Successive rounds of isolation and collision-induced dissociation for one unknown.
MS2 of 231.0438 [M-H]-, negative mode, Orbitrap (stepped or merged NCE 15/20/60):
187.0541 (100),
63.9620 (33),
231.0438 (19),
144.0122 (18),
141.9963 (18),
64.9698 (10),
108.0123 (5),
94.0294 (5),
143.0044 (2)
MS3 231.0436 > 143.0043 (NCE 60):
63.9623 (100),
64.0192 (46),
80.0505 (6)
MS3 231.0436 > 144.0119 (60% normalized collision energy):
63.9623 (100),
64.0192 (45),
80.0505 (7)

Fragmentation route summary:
C8H11N2O4S- -(C3H6NO2)-> C5H5NO2S-
C8H11N2O4S- -(C3H5NO2)-> C5H6NO2S-
FORMULA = C8H12N2O4S
SMILES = CN(C)S(=O)(=O)c1cc(C(=O)O)n(C)c1
